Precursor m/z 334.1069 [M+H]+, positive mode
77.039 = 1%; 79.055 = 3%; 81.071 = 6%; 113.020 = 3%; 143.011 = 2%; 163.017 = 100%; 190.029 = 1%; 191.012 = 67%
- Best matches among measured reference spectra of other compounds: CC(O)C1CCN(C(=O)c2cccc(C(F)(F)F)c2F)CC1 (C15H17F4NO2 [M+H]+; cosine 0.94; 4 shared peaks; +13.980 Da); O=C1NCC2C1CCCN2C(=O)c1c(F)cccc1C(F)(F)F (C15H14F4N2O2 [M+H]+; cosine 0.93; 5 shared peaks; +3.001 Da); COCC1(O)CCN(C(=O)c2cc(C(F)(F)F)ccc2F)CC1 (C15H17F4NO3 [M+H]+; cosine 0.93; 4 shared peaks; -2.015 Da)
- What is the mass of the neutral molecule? 333.0988
- Candidate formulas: C15H15F4NO3 (+2.5 ppm), C10H24NO7PS (-4.5 ppm), C16H11N7O2 (+6.6 ppm), C12H19F4NO3S (-7.7 ppm); 74 CHNOPSFCl formulas within 10 ppm
- Assigned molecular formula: C15H15F4NO3
- Annotated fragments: 81.071 C6H9+
- Report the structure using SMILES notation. O=C(NC1CCC(C(=O)O)CC1)c1cc(C(F)(F)F)ccc1F
- Proposed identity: 4-[2-fluoro-5-(trifluoromethyl)benzamido]cyclohexane-1-carboxylic acid
- Which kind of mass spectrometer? Bruker timsTOF Pro 2
- Which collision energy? 60 eV
- Collision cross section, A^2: 170.1
